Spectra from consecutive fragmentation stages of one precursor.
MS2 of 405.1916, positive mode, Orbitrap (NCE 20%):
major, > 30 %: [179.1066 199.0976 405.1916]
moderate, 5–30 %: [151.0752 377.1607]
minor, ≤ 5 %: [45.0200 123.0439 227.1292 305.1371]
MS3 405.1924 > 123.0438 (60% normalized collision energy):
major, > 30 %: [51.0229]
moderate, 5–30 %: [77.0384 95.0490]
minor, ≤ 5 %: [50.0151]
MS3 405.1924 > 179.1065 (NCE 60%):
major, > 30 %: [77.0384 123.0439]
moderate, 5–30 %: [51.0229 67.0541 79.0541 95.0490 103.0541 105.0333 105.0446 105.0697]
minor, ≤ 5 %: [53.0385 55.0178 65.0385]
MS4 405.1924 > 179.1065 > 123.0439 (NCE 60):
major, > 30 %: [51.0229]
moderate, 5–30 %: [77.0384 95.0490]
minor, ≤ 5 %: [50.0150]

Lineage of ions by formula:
C23H25N4O3+ -(C12H10N4O)-> C11H15O2+ -(C4H8)-> C7H7O2+
ADDUCT: [M+H]+
FORMULA: C23H24N4O3
SMILES: o1nc(-c2cccc(-c3ccnn3C)c2)nc1Cc1ccc(OCC)c(OCC)c1
NAME: 5-[(3,4-DIETHOXYPHENYL)METHYL]-3-[3-(1-METHYL-1H-PYRAZOL-5-YL)PHENYL]-1,2,4-OXADIAZOLE
